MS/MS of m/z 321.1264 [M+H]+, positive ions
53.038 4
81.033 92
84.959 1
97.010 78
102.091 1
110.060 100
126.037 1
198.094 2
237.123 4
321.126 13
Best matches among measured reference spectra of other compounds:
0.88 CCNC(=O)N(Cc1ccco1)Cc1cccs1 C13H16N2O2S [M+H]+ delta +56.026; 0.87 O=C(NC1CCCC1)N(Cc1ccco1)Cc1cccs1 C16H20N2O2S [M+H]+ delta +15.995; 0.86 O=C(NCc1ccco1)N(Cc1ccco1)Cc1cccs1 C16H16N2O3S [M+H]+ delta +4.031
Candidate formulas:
C13H24ClF3OS (+0.9 ppm), C16H20N2O3S (-1.1 ppm), C12H23ClF2O5 (-3.4 ppm), C9H23ClFN4O3P (+3.4 ppm), C9H17FN8O2S (+3.8 ppm); 30 CHNOPSFCl formulas within 5 ppm
What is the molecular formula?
C16H20N2O3S
Canonical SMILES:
c1(CN(Cc2cccs2)C(=O)NC2CCOCC2)ccoc1
Instrument:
Orbitrap ID-X
CE:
NCE 15/20/60 merged
